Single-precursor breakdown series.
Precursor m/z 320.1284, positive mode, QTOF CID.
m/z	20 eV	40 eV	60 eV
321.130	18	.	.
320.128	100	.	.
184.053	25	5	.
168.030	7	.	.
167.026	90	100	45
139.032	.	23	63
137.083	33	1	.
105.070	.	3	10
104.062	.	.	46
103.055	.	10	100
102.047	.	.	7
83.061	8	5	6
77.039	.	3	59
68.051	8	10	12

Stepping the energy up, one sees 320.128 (C15H19ClN5O+) lose its lead to 103.055 (C8H7+).
{"adduct": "[M+H]+", "fragments": "184.053 C9H11ClNO+; 167.026 C9H8ClO+; 139.032 C8H8Cl+; 137.083 C6H9N4+; 105.070 C8H9+; 104.062 C8H8+; 103.055 C8H7+; 77.039 C6H5+", "formula": "C15H18ClN5O", "smiles": "Cc1cc(Cl)c(C(=O)NC2CNCC2n2ccnn2)cc1C"}
